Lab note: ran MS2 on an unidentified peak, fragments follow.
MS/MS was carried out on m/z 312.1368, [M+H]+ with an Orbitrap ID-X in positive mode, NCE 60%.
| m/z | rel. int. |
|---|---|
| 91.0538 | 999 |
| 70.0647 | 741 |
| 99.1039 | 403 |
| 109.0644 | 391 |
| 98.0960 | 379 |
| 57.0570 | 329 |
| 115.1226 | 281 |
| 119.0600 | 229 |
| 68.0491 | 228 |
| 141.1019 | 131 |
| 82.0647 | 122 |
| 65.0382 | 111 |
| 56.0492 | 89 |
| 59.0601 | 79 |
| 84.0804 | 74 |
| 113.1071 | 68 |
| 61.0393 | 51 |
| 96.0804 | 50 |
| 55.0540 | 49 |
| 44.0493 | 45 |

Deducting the [M+H]+ adduct from the precursor gives 312.1368 - 1.0073 = 311.1295 Da.
Formula: C14H21N3O3S, -2.7 ppm, RDBE 6 (one of 16 candidates at 5 ppm).
Fragment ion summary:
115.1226 C6H15N2+, loss of C8H7NO3S
99.1039 C6H13N+, loss of C8H9N2O3S
98.0960 C6H12N+, loss of C8H10N2O3S
91.0538 C7H7+, loss of C7H15N3O3S
70.0647 C4H8N+, loss of C10H14N2O3S
68.0491 C4H6N+, loss of C10H16N2O3S
57.0570 C3H7N+, loss of C11H15N2O3S
Compound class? Benzene and substituted derivatives / Benzenesulfonamides
These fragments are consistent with tolazamide, C14H21N3O3S (Cc1ccc(S(=O)(=O)NC(=O)NN2CCCCCC2)cc1).
